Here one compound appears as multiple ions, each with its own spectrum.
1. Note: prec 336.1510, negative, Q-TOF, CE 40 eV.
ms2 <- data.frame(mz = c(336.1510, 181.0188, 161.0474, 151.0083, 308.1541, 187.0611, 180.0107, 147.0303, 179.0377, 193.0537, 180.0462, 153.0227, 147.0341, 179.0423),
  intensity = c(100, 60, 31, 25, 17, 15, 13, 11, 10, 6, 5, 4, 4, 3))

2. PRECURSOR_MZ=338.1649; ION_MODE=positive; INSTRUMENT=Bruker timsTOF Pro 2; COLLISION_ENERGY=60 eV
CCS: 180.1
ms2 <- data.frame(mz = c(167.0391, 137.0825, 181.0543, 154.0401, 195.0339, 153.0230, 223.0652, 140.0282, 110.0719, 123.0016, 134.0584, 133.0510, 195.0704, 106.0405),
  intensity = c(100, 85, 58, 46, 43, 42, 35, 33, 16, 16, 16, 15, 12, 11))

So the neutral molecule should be 337.1583 from 336.1510 as [M-H]-, 337.1576 from 338.1649 as [M+H]+.
FORMULA: C15H23N5O2S
FRAGMENTS: from the [M+H]+ precursor, 195.0339 C7H7N4OS+; 181.0543 C7H9N4S+; 167.0391 C6H7N4S+; 153.0230 C5H5N4S+; 137.0825 C6H9N4+
SMILES: CC1CN(CCCNc2ncnc3c2NC(=O)CS3)CCCO1
